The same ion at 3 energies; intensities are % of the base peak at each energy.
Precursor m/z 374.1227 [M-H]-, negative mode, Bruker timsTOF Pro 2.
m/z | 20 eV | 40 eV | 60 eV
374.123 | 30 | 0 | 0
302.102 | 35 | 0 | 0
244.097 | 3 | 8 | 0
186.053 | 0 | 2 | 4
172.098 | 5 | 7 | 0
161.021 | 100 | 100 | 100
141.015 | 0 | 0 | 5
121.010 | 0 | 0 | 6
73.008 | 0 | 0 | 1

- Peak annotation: 161.021 C7H4F3O-
- Give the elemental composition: C17H20F3NO5
- Suggested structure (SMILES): O=C(O)CCN(C(=O)COc1cccc(C(F)(F)F)c1)C1CCOCC1
- Name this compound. 3-[N-(oxan-4-yl)-2-[3-(trifluoromethyl)phenoxy]acetamido]propanoic acid
